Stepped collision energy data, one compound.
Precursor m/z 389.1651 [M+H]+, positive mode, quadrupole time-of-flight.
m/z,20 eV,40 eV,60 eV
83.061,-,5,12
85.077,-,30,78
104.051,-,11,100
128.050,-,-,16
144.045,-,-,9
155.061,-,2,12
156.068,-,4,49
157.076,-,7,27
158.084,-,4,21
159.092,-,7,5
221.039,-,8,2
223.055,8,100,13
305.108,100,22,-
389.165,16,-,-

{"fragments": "305.108 C14H17N4O2S+, 157.076 C10H9N2+, 155.061 C10H7N2+, 85.077 C4H9N2+, 83.061 C4H7N2+", "formula": "C19H24N4O3S", "smiles": "CC(C)(C)C(=O)N1CCN(S(=O)(=O)c2cnc(-c3ccccc3)nc2)CC1", "name": "2,2-dimethyl-1-{4-[(2-phenylpyrimidin-5-yl)sulfonyl]piperazin-1-yl}propan-1-one"}
